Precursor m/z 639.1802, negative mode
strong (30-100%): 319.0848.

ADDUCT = [2M-H]-
FORMULA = C16H17ClN2O3
INSTRUMENT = Bruker timsTOF Pro 2
COLLISION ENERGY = 20 eV
CCS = 239.3
